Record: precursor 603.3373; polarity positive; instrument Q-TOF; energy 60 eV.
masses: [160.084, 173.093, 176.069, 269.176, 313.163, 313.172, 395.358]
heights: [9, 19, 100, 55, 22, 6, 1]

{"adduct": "[2M+Na]+", "formula": "C15H22N4O2", "fragments": "313.163 C15H22N4NaO2+; 176.069 C8H11NNaO2+; 160.084 C7H11N3Na+", "smiles": "n12c(nnc1CN1CCCC3CC31C(=O)O)CCCCC2"}
